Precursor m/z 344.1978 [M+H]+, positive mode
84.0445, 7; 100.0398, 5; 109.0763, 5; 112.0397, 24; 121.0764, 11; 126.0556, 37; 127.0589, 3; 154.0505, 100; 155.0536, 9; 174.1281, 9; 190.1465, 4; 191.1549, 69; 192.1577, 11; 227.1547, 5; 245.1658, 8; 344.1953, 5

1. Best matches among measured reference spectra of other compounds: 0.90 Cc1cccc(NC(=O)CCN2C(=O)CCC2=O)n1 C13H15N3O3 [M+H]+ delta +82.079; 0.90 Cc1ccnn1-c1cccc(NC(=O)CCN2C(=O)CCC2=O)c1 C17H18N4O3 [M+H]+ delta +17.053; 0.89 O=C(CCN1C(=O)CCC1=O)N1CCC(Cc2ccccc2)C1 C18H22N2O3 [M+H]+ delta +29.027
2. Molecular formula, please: C19H25N3O3
3. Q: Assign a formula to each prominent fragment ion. 245.1658 C15H21N2O+, 191.1549 C12H19N2+, 174.1281 C12H16N+, 154.0505 C7H8NO3+, 126.0556 C6H8NO2+, 121.0764 C7H9N2+, 112.0397 C5H6NO2+, 84.0445 C4H6NO+
4. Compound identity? N-[3-(azepan-1-yl)phenyl]-3-(2,5-dioxopyrrolidin-1-yl)propanamide
5. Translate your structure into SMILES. C1CC(=O)N(CCC(=O)Nc2cccc(N3CCCCCC3)c2)C1=O
6. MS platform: Bruker timsTOF Pro 2
7. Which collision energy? 40 eV
8. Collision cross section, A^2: 190.3
